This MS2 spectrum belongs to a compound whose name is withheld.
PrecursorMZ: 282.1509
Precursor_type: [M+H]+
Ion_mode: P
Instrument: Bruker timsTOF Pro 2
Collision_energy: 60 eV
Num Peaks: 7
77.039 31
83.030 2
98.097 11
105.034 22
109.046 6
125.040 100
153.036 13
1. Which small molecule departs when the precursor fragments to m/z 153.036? C7H15NO
2. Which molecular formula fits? C15H20FNO3
3. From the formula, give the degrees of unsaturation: 6
4. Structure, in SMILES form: O=C(O)c1ccc(CN2CCCCCC2CO)cc1F
